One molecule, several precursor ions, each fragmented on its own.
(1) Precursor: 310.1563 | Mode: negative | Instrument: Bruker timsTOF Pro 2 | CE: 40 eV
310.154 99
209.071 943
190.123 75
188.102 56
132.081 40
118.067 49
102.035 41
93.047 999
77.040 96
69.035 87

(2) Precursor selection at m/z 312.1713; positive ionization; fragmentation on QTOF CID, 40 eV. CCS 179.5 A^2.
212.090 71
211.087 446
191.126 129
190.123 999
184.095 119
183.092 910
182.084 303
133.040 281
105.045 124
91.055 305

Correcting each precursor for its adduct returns 311.1636 from 310.1563 as [M-H]-; 311.1640 from 312.1713 as [M+H]+.
FORMULA	C18H21N3O2
FRAGMENTS	from the [M+H]+ precursor, 211.087 C13H11N2O+, 190.123 C12H16NO+, 183.092 C12H11N2+, 182.084 C12H10N2+, 91.055 C7H7+
SMILES	O=C(Nc1cccnc1)C(c1ccccc1)N1CCC(O)CC1
